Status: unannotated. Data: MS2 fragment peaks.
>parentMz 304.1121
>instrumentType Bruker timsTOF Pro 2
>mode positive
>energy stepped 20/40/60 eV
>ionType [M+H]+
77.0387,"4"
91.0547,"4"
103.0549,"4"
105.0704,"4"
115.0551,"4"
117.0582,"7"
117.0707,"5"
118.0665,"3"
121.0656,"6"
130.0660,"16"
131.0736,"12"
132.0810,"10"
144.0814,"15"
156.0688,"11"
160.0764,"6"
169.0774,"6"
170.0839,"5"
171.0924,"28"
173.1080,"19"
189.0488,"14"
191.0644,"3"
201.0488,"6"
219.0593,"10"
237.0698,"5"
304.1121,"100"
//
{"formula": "C15H17N3O2S", "smiles": "Cc1cccc(-n2ccnc2S(=O)(=O)CCCC#N)c1C", "name": "4-{[1-(2,3-dimethylphenyl)-1H-imidazol-2-yl]sulfonyl}butanenitrile"}
